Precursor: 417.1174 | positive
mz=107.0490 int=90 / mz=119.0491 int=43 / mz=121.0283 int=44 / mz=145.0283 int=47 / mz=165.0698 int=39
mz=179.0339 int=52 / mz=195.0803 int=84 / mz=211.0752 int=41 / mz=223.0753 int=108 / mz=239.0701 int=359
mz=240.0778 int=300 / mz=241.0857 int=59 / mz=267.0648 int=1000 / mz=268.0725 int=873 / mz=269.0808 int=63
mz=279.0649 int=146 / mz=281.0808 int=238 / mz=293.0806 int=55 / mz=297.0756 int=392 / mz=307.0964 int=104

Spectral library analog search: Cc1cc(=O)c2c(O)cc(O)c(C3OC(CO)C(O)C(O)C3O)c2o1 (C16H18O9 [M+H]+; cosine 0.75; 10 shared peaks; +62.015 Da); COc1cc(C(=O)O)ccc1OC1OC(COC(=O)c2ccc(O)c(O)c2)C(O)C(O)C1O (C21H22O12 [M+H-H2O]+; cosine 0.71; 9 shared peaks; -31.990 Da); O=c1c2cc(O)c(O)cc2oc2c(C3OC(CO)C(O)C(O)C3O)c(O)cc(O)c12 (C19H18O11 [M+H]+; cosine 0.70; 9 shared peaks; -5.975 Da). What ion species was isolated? [M+H]+. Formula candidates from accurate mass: C21H20O9 (-1.5 ppm), C16H22FN4O4PS (+4.3 ppm), C15H24ClF3N4S2 (+4.4 ppm); 120 CHNOPSFCl formulas within 5 ppm. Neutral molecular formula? C21H20O9. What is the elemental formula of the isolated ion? C21H21O9+. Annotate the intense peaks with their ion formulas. 297.0756 C17H13O5+; 281.0808 C17H13O4+; 279.0649 C17H11O4+; 268.0725 C16H12O4+; 267.0648 C16H11O4+; 240.0778 C15H12O3+; 239.0701 C15H11O3+; 223.0753 C15H11O2+. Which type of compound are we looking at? Isoflavonoids / Isoflavonoid C-glycosides. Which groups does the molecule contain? phenol, alcohol, benzene ring. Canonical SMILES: c1(C2OC(CO)C(O)C(O)C2O)c(O)ccc2c(=O)c(-c3ccc(O)cc3)coc12. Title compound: Puerarin. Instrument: Orbitrap ID-X. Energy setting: NCE 60.
